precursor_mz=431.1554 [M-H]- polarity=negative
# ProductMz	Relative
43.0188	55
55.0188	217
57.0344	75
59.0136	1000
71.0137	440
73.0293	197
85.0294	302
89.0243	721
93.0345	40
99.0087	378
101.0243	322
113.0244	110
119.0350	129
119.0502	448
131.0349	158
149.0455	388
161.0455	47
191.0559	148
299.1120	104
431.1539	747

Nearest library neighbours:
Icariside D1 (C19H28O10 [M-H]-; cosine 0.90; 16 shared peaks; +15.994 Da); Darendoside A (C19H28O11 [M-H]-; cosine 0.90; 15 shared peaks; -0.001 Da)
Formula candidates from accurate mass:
C19H28O11 (-1.1 ppm), C14H25N8O6P (-1.8 ppm), C29H21FN2O (-2.6 ppm), C19H30FN2O4PS (-4.9 ppm); 95 CHNOPSFCl formulas within 5 ppm
From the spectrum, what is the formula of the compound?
C19H28O11
Which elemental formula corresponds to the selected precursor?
C19H27O11-
Exercise: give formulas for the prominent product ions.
149.0455 C5H9O5-, 119.0502 C8H7O-, 101.0243 C4H5O3-, 99.0087 C4H3O3-, 89.0243 C3H5O3-, 85.0294 C4H5O2-, 71.0137 C3H3O2-, 59.0136 C2H3O2-
Compound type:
Carbohydrates and carbohydrate conjugates
2D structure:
OCC1(O)COC(OCC2OC(OCCc3ccc(O)cc3)C(O)C(O)C2O)C1O
Library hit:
Osmanthuside H
Instrument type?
Orbitrap ID-X, MSn scans merged into one pseudo-MS2
Energy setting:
merged NCE 20/30/40/60
